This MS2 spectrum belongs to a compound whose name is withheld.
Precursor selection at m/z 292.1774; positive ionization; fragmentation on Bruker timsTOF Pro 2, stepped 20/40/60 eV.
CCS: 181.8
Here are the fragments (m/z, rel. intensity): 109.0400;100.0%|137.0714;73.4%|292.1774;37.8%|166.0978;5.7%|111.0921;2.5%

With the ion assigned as [M+H]+, the free molecule has mass 292.1774 - 1.0073 = 291.1701.
Mass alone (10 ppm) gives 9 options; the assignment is C14H21N5O2, error +2.1 ppm, RDBE 7.
Explained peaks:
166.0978 C8H12N3O+, loss of C6H10N2O
137.0714 C7H9N2O+, loss of C7H13N3O
109.0400 C5H5N2O+, loss of C9H17N3O
Solution: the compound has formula C14H21N5O2 and SMILES CCn1nc(C)cc1C(=O)NCc1noc(C(C)(C)C)n1.
